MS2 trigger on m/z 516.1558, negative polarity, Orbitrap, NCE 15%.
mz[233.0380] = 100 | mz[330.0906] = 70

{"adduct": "[M-H]-", "neutral_mass": "517.1631", "formula": "C23H27N5O7S", "class": "Organic acids and derivatives > Carboxylic acids and derivatives > Amino acids, peptides, and analogues", "groups": "carboxylic acid; amide; lactam; imide; urea; thioether; benzene ring", "name": "piperacillin", "smiles": "CCN1CCN(C(=O)NC(C(=O)NC2C(=O)N3C2SC(C)(C)C3C(=O)O)c2ccccc2)C(=O)C1=O"}
